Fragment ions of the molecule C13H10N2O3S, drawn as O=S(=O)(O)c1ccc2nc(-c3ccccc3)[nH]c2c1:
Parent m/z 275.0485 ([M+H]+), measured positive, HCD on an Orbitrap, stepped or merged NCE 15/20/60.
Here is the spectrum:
- tall (over 30%): 194.084 [C13H10N2+]; 275.049 [C13H11N2O3S+]
- medium (5 to 30%): 193.076 [C13H9N2+]; 195.092 [C13H11N2+]
- short (up to 5%): 92.049; 108.044; 166.065; 211.087; 226.074
